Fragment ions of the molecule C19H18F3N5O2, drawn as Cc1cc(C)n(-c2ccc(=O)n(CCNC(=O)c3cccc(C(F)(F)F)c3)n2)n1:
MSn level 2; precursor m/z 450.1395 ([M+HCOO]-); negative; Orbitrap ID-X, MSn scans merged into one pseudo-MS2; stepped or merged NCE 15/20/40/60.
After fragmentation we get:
41.0031   0.02 C2HO-
44.9977   0.17
65.0030   0.03
81.0220   0.03
81.0458   0.02 C4H5N2-
92.0505   0.06 C6H6N-
94.0537   0.04
95.0613   0.07 C5H7N2-
131.0615   0.03
133.0769   0.10
148.0514   0.04 C7H6N3O-
189.0776   1.00 C9H9N4O-
404.1332   0.55 C19H17F3N5O2-
